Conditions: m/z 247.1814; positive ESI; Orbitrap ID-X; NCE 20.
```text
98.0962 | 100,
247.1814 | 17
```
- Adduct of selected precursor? [M+H]+
- Anyone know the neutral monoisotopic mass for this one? 246.1732
- Formula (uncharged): C15H22N2O
- What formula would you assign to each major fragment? 98.0962 C6H12N+
- Compute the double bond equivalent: 6
- Resolved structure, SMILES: Cc1cccc(C)c1NC(=O)C1CCCCN1C
- What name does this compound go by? mepivacaine
